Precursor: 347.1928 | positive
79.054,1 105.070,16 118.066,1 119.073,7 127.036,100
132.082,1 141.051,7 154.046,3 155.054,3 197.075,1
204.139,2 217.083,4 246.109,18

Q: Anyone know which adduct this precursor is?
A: [M+H]+
Q: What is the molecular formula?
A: C20H24F2N2O
Q: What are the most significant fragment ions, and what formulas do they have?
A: 246.109 C15H14F2N+, 217.083 C14H11F2+, 155.054 C8H7F2N+, 141.051 C8H7F2+, 127.036 C7H5F2+, 119.073 C8H9N+, 105.070 C8H9+
Q: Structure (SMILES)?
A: OC1CCN(Cc2ccc(CNCc3ccc(F)cc3F)cc2)CC1
Q: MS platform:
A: Bruker timsTOF Pro 2
Q: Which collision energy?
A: 40 eV
Q: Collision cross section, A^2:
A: 177.3
